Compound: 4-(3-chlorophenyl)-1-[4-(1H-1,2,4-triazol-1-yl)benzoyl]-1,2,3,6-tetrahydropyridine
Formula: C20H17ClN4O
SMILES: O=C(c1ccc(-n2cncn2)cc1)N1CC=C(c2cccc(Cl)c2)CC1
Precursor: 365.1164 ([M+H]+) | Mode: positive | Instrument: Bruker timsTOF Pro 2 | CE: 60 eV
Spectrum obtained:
201.078 231 C10H9N4O+
172.051 203 C9H6N3O+
158.072 33
145.064 999 C10H9O+
145.040 179
144.056 36 C8H6N3+
131.061 27
118.029 227 C7H4NO+
117.045 57
90.034 143 C6H4N+
Ion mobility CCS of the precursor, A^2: 207.9
